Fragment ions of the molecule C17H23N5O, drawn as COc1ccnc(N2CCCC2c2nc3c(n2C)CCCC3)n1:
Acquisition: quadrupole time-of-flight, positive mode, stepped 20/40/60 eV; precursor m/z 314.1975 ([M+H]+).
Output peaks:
mz = [79.054, 109.040, 109.077, 110.097, 137.108, 146.083, 161.108, 173.108, 174.115, 178.098, 189.140, 314.198]
i = [4, 5, 3, 4, 10, 8, 16, 7, 9, 55, 100, 40]
annotation = ["", "C5H5N2O+", "C6H9N2+", "", "C8H13N2+", "C9H10N2+", "C10H13N2+", "C11H13N2+", "C11H14N2+", "C9H12N3O+", "C12H17N2+", "C17H24N5O+"]
